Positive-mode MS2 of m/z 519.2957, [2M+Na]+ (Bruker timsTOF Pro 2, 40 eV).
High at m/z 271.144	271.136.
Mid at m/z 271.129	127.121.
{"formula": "C14H20N2O2", "smiles": "O=C(NC(C)Cc1ccc(O)cc1)N1CCCC1"}
